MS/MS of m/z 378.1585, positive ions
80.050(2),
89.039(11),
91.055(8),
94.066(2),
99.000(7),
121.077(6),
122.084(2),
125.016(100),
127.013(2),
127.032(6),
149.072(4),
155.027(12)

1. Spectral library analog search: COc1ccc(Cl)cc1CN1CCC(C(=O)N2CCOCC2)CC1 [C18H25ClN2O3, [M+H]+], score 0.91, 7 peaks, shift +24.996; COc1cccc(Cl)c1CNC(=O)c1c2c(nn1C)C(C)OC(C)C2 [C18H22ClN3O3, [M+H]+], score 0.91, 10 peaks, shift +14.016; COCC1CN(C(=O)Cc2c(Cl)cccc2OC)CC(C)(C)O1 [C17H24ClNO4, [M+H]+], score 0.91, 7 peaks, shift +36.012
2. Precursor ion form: [M+H]+
3. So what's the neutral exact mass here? 377.1506
4. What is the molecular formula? C19H24ClN3O3
5. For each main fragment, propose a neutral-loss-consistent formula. 155.027 C8H8ClO+, 127.032 C7H8Cl+, 125.016 C7H6Cl+, 121.077 C7H9N2+, 99.000 C5H4Cl+, 91.055 C7H7+, 89.039 C7H5+
6. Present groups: amide; methoxy; benzene ring; pyrazole; aryl chloride
7. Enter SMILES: c1c(Cl)ccc(OC)c1CN(C)C(=O)c1c2c(nn1C)C(C)OC(C)C2
8. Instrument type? Bruker timsTOF Pro 2
9. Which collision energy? 60 eV
10. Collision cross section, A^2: 184.4
